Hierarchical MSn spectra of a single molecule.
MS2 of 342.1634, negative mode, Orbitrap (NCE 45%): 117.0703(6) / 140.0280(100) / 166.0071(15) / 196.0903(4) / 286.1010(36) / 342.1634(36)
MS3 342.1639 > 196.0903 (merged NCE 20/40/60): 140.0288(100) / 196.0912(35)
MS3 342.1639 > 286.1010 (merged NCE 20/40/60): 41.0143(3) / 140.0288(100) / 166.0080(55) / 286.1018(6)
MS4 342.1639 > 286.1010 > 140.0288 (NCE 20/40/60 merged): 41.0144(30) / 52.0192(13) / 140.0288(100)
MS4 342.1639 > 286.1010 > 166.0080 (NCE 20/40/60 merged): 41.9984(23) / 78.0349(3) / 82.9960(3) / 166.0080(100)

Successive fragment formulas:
C19H24N3OS- -(C10H10O)-> C9H14N3S-
C19H24N3OS- -(C4H8)-> C15H16N3OS- -(C10H10O)-> C5H6N3S-
C19H24N3OS- -(C4H8)-> C15H16N3OS- -(C9H12)-> C6H4N3OS-
1. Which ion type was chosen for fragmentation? [M-H]-
2. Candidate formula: C19H25N3OS
3. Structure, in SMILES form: CCC(C(=O)Nc1c2c(nn1C(C)(C)C)CSC2)c1ccccc1
